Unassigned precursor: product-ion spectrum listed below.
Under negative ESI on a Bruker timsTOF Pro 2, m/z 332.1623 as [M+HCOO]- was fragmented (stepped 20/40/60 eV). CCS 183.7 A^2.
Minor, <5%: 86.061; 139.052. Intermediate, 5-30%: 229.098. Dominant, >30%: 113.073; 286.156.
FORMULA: C16H21N3O2
SMILES: N(CC(=O)NCC=C)C(=O)NCc1ccc2c(c1)CCC2
NAME: 2-({[(2,3-dihydro-1H-inden-5-yl)methyl]carbamoyl}amino)-N-(prop-2-en-1-yl)acetamide
